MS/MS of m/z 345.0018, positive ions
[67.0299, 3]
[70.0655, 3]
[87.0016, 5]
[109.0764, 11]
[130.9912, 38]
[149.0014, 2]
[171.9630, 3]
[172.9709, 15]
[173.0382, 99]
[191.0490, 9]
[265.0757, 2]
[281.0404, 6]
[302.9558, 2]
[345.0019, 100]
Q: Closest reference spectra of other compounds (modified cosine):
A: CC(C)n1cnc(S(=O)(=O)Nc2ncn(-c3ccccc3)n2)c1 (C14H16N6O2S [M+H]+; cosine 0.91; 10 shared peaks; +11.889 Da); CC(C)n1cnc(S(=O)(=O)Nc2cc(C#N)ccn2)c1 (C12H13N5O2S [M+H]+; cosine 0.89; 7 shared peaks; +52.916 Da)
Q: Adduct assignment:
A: [M+H]+
Q: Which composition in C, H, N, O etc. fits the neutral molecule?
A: C11H13BrN4O2S
Q: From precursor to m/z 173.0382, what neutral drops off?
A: C5H5BrN2
Q: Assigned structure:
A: Brc1ccnc(NS(=O)(=O)c2cn(C(C)C)cn2)c1
Q: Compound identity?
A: N-(4-bromopyridin-2-yl)-1-(propan-2-yl)-1H-imidazole-4-sulfonamide
Q: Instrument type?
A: Bruker timsTOF Pro 2
Q: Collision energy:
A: stepped 20/40/60 eV
Q: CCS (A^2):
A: 169.1
